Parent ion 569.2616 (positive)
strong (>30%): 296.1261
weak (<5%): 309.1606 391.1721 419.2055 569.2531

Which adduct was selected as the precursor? [2M+Na]+. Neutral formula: C16H19NO3. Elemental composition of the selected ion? C32H38N2NaO6+. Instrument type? Bruker timsTOF Pro 2. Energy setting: 20 eV. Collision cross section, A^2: 219.0.
